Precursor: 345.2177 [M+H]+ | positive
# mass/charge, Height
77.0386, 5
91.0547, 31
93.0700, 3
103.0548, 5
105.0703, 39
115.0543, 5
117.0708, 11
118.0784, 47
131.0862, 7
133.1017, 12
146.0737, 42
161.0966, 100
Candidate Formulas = C13H28N8OS (-0.7 ppm), C20H28N2O3 (+1.3 ppm), C16H32F3O2P (+3.6 ppm), C14H29N6O2P (+4.2 ppm), C17H32N2O3S (-8.5 ppm); 27 CHNOPSFCl formulas within 10 ppm
Formula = C20H28N2O3
Precursor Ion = C20H29N2O3+
Diagnostic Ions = 77.0386 = phenyl
Smiles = CC(C)(C)c1ccc(C(=O)NCC(=O)N2CC3(CCOCC3)C2)cc1
Instrument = Bruker timsTOF Pro 2
Collision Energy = 60 eV
Ccs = 198.3
